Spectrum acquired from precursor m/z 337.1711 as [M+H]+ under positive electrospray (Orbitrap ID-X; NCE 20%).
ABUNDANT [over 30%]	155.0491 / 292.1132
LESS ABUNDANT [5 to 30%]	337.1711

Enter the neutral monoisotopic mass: 336.1638
Which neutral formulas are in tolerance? C21H21FN2O (+0.1 ppm), C10H24ClF3N6O (-4.2 ppm), C17H30Cl2O2 (+4.6 ppm), C19H26FO2P (-4.8 ppm); 21 CHNOPSFCl formulas within 5 ppm
Provide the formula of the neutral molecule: C21H21FN2O
Major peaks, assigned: 292.1132 C19H15FNO+, 155.0491 C11H7O+
Index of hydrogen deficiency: 12
Tentative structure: CN(C)C(CNC(=O)c1ccc2ccccc2c1)c1ccc(F)cc1
